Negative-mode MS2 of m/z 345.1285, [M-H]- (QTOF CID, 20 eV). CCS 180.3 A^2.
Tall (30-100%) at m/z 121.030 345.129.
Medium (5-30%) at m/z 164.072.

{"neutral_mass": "346.1351", "formula": "C18H22N2O3S", "fragments": "164.072 C9H10NO2-; 121.030 C7H5O2-", "smiles": "CC(CNC(=O)N1CCOc2cc(O)ccc2C1)Cc1cccs1"}
